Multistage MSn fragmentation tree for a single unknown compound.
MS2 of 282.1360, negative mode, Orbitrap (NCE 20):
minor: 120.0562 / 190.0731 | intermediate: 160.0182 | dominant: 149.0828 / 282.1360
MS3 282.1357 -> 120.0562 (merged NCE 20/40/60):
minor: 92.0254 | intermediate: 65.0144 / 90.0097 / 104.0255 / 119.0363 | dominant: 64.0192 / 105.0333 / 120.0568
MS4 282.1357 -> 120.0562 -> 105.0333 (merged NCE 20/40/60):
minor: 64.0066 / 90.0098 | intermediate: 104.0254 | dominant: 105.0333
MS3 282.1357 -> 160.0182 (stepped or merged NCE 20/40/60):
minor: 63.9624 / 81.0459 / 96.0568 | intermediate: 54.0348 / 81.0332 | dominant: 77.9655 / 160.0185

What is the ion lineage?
C15H16N5O- -(C9H10N2O)-> C6H6N3- -(CH3)-> C5H3N3-
Q: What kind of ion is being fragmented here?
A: [M-H]-
Q: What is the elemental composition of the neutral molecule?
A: C15H17N5O
Q: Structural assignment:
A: CCc1nn(C)c2n[nH]c(NC(=O)c3ccc(C)cc3)c12
